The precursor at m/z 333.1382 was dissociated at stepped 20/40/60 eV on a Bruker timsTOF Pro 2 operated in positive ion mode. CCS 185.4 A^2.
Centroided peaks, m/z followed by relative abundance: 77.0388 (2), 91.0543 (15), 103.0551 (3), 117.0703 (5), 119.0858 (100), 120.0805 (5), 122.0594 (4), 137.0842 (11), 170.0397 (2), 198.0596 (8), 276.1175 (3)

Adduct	[M+H]+
Formula	C16H20N4O2S
Precursor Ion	C16H21N4O2S+
Fragments	276.1175 C14H18N3OS+; 119.0858 C9H11+; 117.0703 C9H9+; 91.0543 C7H7+
Diagnostic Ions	91.0543 = benzyl/tropylium, 77.0388 = phenyl
Name	2-[({[(2,6-dimethylphenyl)methyl](methyl)carbamoyl}amino)methyl]-1,3-thiazole-4-carboxamide
Smiles	Cc1cccc(C)c1CN(C)C(=O)NCc1nc(C(N)=O)cs1
